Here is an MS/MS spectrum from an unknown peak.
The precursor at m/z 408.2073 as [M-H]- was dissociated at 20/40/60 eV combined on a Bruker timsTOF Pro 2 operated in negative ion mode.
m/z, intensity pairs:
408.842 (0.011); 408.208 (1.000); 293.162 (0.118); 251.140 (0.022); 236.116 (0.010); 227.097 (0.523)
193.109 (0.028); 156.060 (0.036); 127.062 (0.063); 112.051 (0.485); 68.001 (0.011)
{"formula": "C19H31N5O3S", "smiles": "CC(=O)N1CCC(CCC(=O)N(C)CC(=O)Nc2nnc(CC(C)C)s2)CC1", "name": "3-(1-acetylpiperidin-4-yl)-N-methyl-N-({[5-(2-methylpropyl)-1,3,4-thiadiazol-2-yl]carbamoyl}methyl)propanamide"}
